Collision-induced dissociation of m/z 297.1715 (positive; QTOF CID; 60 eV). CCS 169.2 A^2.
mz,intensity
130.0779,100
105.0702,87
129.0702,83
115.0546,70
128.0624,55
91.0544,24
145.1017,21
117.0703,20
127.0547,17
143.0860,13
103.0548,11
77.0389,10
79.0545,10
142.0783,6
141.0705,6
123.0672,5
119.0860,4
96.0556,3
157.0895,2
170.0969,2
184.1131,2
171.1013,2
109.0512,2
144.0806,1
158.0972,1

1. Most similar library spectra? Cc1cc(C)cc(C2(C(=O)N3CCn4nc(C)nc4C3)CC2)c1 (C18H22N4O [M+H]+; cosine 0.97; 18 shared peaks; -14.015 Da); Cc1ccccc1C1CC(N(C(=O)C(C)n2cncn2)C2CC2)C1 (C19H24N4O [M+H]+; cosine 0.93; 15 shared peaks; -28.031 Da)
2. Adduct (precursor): [M+H]+
3. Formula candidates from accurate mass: C17H20N4O (+1.7 ppm), C12H20F4N4 (+6.1 ppm), C14H24N4OS (-9.7 ppm); 20 CHNOPSFCl formulas within 10 ppm
4. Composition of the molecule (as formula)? C17H20N4O
5. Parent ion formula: C17H21N4O+
6. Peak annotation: 130.0779 C10H10+; 129.0702 C10H9+; 128.0624 C10H8+; 115.0546 C9H7+; 105.0702 C8H9+
7. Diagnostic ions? 77.0389 = phenyl
8. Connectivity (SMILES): Cc1cc(C)cc(C2(C(=O)N3CCn4cnnc4C3)CC2)c1
